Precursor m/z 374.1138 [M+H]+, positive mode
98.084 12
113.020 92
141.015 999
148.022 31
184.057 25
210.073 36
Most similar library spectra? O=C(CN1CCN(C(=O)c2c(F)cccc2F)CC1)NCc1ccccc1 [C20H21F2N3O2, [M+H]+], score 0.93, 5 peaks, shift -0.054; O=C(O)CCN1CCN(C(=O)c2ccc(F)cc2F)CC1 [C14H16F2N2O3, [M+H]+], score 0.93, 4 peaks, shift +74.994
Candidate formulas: C19H17F2N3OS (+1.3 ppm), C12H24ClN3O6S (-2.4 ppm), C10H20F5N3O4S (-7.9 ppm); 116 CHNOPSFCl formulas within 10 ppm
Molecular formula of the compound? C19H17F2N3OS
Determine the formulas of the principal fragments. 210.073 C11H10F2NO+; 148.022 C8H6NS+; 141.015 C7H3F2O+; 113.020 C6H3F2+
What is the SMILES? O=C(c1ccc(F)cc1F)N1CCN(Cc2nc3ccccc3s2)CC1
Instrument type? Bruker timsTOF Pro 2
Energy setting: 60 eV
Collision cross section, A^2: 186.4
